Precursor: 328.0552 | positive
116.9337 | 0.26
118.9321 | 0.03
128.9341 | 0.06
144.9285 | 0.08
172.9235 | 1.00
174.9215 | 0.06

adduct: [M+H]+
neutral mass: 327.0470
formula: C14H18BrNO3
fragments: 172.9235 C5H2BrO2+; 144.9285 C4H2BrO+; 116.9337 C3H2Br+
smiles: C1(COC2CCCN(C(=O)c3occc3Br)C2)CC1
name: 1-(3-bromofuran-2-carbonyl)-3-(cyclopropylmethoxy)piperidine
instrument: Bruker timsTOF Pro 2
collision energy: 60 eV
ccs: 161.6
